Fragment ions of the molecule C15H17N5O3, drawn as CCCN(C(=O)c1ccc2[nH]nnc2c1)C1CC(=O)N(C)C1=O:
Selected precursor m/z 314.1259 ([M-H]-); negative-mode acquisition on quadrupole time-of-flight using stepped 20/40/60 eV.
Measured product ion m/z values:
<5% at m/z 89.0265, 118.0414 [C6H4N3-].
5-30% at m/z 90.0343, 117.0337, 173.0465 [C8H5N4O-].
>30% at m/z 203.0935 [C10H11N4O-], 314.1260 [C15H16N5O3-].
CCS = 178.8
